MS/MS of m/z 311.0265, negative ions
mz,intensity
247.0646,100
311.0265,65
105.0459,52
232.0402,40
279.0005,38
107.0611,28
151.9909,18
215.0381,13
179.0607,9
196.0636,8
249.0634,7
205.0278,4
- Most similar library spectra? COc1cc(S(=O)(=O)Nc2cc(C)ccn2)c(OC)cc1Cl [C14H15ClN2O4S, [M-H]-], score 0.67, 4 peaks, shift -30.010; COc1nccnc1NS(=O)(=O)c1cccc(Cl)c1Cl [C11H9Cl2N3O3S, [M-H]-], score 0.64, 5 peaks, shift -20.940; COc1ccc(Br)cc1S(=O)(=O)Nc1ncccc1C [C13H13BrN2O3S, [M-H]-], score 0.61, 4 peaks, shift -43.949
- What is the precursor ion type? [M-H]-
- Neutral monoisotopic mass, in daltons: 312.0335
- Possible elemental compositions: C13H13ClN2O3S (+0.8 ppm), C9H16Cl2F2O5 (-1.6 ppm), C7H16F3N2O2PS2 (-1.6 ppm), C15H11ClF2O3 (-8.7 ppm); 89 CHNOPSFCl formulas within 10 ppm
- Based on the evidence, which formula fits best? C13H13ClN2O3S
- Precursor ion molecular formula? C13H12ClN2O3S-
- Which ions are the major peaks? 279.0005 C12H8ClN2O2S-, 107.0611 C6H7N2-, 105.0459 C6H5N2-
- Loss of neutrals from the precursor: CH4O (methanol) to 279.0005
- Functional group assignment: methoxy, sulfonamide, benzene ring, pyridine, aryl chloride
- What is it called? 5-chloro-2-methoxy-N-(4-methylpyridin-2-yl)benzene-1-sulfonamide
- Connectivity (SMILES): c1c(Cl)ccc(OC)c1S(=O)(=O)Nc1cc(C)ccn1
- Instrument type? Bruker timsTOF Pro 2
- Which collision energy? stepped 20/40/60 eV
- CCS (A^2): 166.2
